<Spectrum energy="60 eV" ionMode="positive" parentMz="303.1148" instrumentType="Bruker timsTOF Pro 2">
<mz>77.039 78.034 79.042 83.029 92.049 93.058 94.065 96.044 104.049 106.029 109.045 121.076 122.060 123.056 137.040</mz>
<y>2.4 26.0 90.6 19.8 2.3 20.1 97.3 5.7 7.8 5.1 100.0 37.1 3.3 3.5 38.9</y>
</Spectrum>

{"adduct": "[M+H]+", "neutral_mass": "302.1067", "precursor_ion": "C16H16FN2O3+", "formula": "C16H15FN2O3", "smiles": "Cc1cc(F)cc(C(=O)OCCNC(=O)c2ccncc2)c1"}
